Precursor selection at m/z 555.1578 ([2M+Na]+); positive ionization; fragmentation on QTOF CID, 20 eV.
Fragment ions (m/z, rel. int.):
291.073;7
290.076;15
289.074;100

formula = C11H14N4O2S
